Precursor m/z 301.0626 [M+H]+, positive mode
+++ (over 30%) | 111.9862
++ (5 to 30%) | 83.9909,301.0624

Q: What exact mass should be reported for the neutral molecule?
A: 300.0544
Q: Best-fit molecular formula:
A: C13H11F3N2OS
Q: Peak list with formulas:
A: 111.9862 C4H2NOS+
Q: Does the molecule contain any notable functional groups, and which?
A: amide, benzene ring, thiazole, trifluoromethyl
Q: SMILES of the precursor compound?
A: CCN(C(=O)c1cscn1)c1ccc(C(F)(F)F)cc1
Q: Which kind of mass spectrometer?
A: Bruker timsTOF Pro 2
Q: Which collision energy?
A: 20/40/60 eV combined
Q: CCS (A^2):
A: 160.3
